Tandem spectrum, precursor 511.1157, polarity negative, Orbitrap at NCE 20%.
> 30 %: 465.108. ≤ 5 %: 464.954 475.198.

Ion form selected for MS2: [M+HCOO]-
Mass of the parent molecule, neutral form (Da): 466.1174
Empirical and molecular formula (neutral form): C22H21F3N2O4S
Annotate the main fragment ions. 465.108 C22H20F3N2O4S-
Likely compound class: Anilides
Structural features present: amide; sulfone; alcohol; benzene ring; trifluoromethyl
Which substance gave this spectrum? Esaxerenone
What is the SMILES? Cc1c(C(=O)Nc2ccc(S(C)(=O)=O)cc2)cn(CCO)c1-c1ccccc1C(F)(F)F
